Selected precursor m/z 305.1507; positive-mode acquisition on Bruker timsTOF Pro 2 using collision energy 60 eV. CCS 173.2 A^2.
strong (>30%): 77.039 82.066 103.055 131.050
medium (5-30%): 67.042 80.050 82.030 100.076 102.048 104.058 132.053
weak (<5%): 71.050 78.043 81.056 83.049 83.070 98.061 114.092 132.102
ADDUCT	[M+H]+
PRECURSOR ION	C16H21N2O4+
FRAGMENTS	131.050 C9H7O+; 103.055 C8H7+; 77.039 C6H5+
DIAGNOSTIC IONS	77.039 = phenyl
FORMULA	C16H20N2O4
GROUPS	alcohol, methoxy, urea, benzene ring, pyrrolidine, furan
SMILES	COCC1CC(O)CN1C(=O)NCc1coc2ccccc12
